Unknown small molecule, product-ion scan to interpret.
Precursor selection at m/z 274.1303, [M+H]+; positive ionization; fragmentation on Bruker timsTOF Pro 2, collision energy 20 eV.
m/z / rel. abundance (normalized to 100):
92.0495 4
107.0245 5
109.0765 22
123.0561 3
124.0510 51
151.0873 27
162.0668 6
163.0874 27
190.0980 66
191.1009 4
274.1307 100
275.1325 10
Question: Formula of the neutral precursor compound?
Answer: C13H15N5O2
Question: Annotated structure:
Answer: Cc1nc(C(C)(NC(=O)c2cncnc2)C2CC2)no1
Question: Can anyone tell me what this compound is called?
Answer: N-[1-cyclopropyl-1-(5-methyl-1,2,4-oxadiazol-3-yl)ethyl]pyrimidine-5-carboxamide
